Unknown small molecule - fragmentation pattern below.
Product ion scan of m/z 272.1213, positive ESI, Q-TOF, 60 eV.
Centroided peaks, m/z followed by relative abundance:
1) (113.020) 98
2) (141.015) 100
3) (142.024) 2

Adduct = [M+H]+
Neutral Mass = 271.1132
Precursor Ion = C12H16F2N3O2+
Fragments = 141.015 C7H3F2O+, 113.020 C6H3F2+
Formula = C12H15F2N3O2
Rdbe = 6
Groups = amide; urea; benzene ring; aryl fluoride
Smiles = CCNC(=O)NCCNC(=O)c1ccc(F)cc1F
Name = N-{2-[(ethylcarbamoyl)amino]ethyl}-2,4-difluorobenzamide
